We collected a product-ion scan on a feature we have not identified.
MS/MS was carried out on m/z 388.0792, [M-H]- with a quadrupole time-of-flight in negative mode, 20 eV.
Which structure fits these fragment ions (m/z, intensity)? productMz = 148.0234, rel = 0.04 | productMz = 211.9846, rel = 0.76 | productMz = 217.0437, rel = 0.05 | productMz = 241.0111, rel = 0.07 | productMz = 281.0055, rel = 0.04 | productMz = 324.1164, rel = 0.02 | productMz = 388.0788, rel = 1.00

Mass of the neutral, [M-H]- basis: 388.0792 + 1.0073 = 389.0865 Da
A 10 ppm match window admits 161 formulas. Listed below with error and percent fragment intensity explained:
C17H21ClFNO4S +0.2 ppm, 100%
C18H19N3O3S2 -0.8 ppm, 100%
C12H20N7O2PS2 +1.9 ppm, 100%
Coverage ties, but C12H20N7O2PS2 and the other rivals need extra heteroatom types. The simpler C18H19N3O3S2 is right (-0.8 ppm; RDBE 11).
Interpretation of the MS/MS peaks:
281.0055 C11H9N2O3S2-, loss of C7H9N
241.0111 C9H9N2O2S2-, loss of C9H9NO
211.9846 C8H6NO2S2-, loss of C10H12N2O
148.0234 C8H6NS-, loss of C10H12N2O3S
Candidate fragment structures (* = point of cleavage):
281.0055 *C(=O)CN(C)S(=O)(=O)c1ccc2nc(C)sc2c1
241.0111 *N(C)S(=O)(=O)c1ccc2nc(C)sc2c1
211.9846 *S(=O)(=O)c1ccc2nc(C)sc2c1
148.0234 *c1ccc2nc(C)sc2c1
The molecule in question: 2-(N-methyl-2-methyl-1,3-benzothiazole-6-sulfonamido)-N-(4-methylphenyl)acetamide (C18H19N3O3S2), SMILES Cc1ccc(NC(=O)CN(C)S(=O)(=O)c2ccc3nc(C)sc3c2)cc1.
